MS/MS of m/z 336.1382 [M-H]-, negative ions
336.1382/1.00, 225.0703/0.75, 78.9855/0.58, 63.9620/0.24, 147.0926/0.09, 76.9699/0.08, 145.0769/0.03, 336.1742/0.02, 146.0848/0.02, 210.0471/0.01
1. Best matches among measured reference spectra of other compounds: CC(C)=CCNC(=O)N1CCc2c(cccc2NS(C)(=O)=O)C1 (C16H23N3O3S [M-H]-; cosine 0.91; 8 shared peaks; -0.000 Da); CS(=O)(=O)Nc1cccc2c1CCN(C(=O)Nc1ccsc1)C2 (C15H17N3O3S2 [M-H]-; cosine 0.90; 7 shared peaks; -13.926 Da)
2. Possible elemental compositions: C14H25F2N3S2 (-0.9 ppm), C16H23N3O3S (-1.6 ppm), C11H23F4N3O2S (+2.3 ppm), C24H19NO (-3.5 ppm), C16H26ClF2NS (+3.6 ppm); 23 CHNOPSFCl formulas within 5 ppm
3. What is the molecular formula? C16H23N3O3S
4. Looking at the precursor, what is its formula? C16H22N3O3S-
5. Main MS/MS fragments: 225.0703 C10H13N2O2S-, 147.0926 C9H11N2-, 78.9855 CH3O2S-, 76.9699 CHO2S-, 63.9620 O2S-
6. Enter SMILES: N(c1cccc2c1CCN(C(=O)NCC1CCC1)C2)S(C)(=O)=O
7. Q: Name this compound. N-(cyclobutylmethyl)-5-methanesulfonamido-1,2,3,4-tetrahydroisoquinoline-2-carboxamide
8. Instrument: Orbitrap ID-X
9. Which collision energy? merged NCE 20/30/45/60
